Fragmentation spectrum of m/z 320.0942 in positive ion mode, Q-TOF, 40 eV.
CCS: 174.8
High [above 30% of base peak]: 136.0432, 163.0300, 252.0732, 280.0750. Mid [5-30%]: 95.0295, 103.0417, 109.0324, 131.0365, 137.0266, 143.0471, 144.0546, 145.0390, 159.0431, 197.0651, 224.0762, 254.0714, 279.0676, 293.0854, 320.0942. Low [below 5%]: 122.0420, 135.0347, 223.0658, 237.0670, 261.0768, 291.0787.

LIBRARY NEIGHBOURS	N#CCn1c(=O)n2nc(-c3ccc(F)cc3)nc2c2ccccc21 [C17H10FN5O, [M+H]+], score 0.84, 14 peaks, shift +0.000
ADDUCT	[M+H]+
CANDIDATE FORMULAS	C17H10FN5O (0.0 ppm), C13H19Cl2N3O2 (+4.7 ppm), C13H18FNO5S (-6.4 ppm), C19H13NO4 (+7.7 ppm), C11H14F5NO4 (+8.2 ppm); 57 CHNOPSFCl formulas within 10 ppm
FORMULA	C17H10FN5O
SMILES	N#CCn1c(=O)n2nc(-c3cccc(F)c3)nc2c2ccccc21
